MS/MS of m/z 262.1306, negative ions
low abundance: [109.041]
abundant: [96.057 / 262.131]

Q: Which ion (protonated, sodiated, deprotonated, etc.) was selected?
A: [M-H]-
Q: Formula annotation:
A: C12H17N5O2
Q: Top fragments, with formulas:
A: 96.057 C4H6N3-
Q: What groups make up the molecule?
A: amide
Q: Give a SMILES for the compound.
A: Cc1nc(C)n(C(C)CC(=O)Nc2cc(C)on2)n1
Q: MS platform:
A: Bruker timsTOF Pro 2
Q: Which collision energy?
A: 20/40/60 eV combined
Q: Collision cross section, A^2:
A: 169.3
